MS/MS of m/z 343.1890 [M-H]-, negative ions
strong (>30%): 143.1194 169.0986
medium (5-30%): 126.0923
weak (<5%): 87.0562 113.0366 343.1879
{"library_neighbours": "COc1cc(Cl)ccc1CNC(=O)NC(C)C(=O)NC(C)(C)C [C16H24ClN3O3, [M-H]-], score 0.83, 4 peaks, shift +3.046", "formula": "C17H24N6O2", "name": "N-tert-butyl-2-[({1-[(pyridin-2-yl)methyl]-1H-pyrazol-4-yl}carbamoyl)amino]propanamide", "smiles": "CC(NC(=O)Nc1cnn(Cc2ccccn2)c1)C(=O)NC(C)(C)C", "instrument": "Bruker timsTOF Pro 2", "collision_energy": "20/40/60 eV combined", "ccs": "189.9"}
